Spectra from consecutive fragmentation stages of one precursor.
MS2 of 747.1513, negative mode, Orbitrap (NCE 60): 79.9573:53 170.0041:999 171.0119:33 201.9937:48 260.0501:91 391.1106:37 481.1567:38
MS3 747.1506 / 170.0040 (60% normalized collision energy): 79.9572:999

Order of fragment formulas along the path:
C37H35N2O9S3-, minus C30H29N2O6S2 gives C7H6O3S-
1. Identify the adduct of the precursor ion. [M-H]-
2. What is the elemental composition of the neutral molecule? C37H36N2O9S3
3. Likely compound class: Phenylmethylamines
4. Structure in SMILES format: CCN(Cc1cccc(S(=O)(=O)[O-])c1)c1ccc(C(=C2C=CC(=[N+](CC)Cc3cccc(S(=O)(=O)O)c3)C=C2)c2ccccc2S(=O)(=O)O)cc1
5. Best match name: Brillant blue
